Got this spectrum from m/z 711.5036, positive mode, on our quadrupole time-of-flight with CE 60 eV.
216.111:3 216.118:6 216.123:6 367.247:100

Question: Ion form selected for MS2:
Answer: [2M+Na]+
Question: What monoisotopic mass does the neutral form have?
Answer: 344.2576
Question: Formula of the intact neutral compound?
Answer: C20H32N4O
Question: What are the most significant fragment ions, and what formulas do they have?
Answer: 367.247 C20H32N4NaO+
Question: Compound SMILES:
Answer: n1(CC(C)CNC(=O)N2CC3CC4CC(C3)CC2C4)nc(C)cc1C
